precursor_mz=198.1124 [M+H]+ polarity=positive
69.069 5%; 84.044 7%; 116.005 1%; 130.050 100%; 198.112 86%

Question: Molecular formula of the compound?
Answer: C10H15NO3
Question: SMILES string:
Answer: C(=O)(O)C1CC(=O)N(C2CCCC2)C1
Question: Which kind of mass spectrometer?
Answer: Orbitrap ID-X
Question: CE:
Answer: NCE 20
